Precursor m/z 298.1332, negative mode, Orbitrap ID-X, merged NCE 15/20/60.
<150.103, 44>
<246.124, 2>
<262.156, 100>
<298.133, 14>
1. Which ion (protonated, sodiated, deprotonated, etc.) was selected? [M+Cl]-
2. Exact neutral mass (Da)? 263.1634
3. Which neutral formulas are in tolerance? C7H21N9S (-1.0 ppm), C14H21N3O2 (+1.6 ppm), C12H26NO3P (-4.7 ppm); 5 CHNOPSFCl formulas within 5 ppm
4. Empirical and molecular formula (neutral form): C14H21N3O2
5. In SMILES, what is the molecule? CC(C)(C)c1ncc(NC(=O)C2CCOCC2)cn1
